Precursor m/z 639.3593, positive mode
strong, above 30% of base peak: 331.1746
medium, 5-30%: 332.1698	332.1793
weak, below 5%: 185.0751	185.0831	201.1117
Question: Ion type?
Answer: [2M+Na]+
Question: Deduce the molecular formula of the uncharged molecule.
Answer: C15H24N4O3
Question: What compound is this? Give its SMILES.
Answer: C(C)(OCC1CCCO1)C(=O)Nc1ccn(C2CCNC2)n1
Question: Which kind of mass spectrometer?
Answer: Bruker timsTOF Pro 2
Question: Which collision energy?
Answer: 60 eV
Question: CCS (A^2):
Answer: 248.6
